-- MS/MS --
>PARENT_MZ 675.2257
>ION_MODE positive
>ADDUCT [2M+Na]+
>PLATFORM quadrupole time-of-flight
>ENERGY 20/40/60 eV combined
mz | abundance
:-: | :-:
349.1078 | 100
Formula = C17H15FN4O2
Precursor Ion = C34H30F2N8NaO4+
